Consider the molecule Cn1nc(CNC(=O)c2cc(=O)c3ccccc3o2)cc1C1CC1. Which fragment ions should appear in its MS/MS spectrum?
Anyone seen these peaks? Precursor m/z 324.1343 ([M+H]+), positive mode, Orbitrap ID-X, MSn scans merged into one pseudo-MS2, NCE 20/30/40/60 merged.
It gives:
135.0914 100
91.0541 22
67.0541 11
324.1346 10
65.0385 7
94.0650 5
43.0291 5
77.0385 4
